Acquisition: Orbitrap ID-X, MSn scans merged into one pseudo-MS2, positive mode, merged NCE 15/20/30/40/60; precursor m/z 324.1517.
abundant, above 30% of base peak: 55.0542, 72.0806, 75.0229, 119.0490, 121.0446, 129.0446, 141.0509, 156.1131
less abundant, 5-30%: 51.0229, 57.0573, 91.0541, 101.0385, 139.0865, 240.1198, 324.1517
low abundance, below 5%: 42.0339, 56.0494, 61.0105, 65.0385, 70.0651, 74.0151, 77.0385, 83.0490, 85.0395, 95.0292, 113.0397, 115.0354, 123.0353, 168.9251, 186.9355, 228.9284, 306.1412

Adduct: [M+H]+
Formula: C16H19F2N3O2
Smiles: Cc1noc(C(NC(=O)C(C)c2c(F)cccc2F)C(C)C)n1
